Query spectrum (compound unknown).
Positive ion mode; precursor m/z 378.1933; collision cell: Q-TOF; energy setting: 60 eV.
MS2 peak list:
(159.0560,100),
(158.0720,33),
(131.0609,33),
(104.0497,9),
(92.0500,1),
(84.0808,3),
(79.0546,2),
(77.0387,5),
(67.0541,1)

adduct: [M+H]+
fragments: 159.0560 C9H7N2O+; 158.0720 C9H8N3+; 131.0609 C8H7N2+; 104.0497 C7H6N+; 77.0387 C6H5+
diagnostic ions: 84.0808 = tetrahydropyridinium (piperidine type), 77.0387 = phenyl
formula: C21H23N5O2
groups: amide; urea; benzene ring; pyridine; piperidine; imidazole
smiles: Cc1ccn2cc(C(=O)NC3CCN(C(=O)Nc4ccccc4)CC3)nc2c1
